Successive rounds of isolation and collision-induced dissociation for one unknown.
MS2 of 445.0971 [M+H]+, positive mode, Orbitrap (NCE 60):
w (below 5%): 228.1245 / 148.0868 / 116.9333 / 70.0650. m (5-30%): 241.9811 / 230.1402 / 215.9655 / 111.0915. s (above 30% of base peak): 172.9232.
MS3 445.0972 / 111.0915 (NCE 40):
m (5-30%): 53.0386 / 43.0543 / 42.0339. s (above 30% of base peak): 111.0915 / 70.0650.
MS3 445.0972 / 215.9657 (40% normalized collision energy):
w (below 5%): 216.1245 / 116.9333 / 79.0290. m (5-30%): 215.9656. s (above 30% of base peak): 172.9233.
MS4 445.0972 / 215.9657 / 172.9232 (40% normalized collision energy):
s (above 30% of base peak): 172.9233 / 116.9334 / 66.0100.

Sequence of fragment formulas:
C19H22BrN6O2+, minus C13H11BrN4O2 gives C6H11N2+
C19H22BrN6O2+, minus C12H15N5 gives C7H7BrNO2+, minus C2H5N gives C5H2BrO2+
Formula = C19H21BrN6O2
Smiles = Cc1nn(-c2ccc(N3CCN(C(=O)c4ccc(Br)o4)CC3)nn2)c(C)c1C
